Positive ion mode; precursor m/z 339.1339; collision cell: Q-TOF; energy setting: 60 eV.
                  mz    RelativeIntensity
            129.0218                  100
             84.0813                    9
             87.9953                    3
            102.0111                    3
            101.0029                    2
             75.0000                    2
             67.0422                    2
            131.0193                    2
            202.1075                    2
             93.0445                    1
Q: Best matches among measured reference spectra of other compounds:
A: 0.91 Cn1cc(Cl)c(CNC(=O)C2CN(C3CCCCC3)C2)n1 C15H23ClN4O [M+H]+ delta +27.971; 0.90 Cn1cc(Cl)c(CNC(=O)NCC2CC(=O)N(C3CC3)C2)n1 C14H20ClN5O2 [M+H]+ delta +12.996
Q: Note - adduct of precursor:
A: [M+H]+
Q: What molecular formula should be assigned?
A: C14H19ClN6O2
Q: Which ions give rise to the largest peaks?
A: 129.0218 C5H6ClN2+; 84.0813 C5H10N+
Q: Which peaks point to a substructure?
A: 84.0813 = tetrahydropyridinium (piperidine type)
Q: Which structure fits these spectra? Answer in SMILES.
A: COC(=O)c1cn(C2CCCN(Cc3c(Cl)cnn3C)C2)nn1
Q: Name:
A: methyl 1-{1-[(4-chloro-1-methyl-1H-pyrazol-5-yl)methyl]piperidin-3-yl}-1H-1,2,3-triazole-4-carboxylate
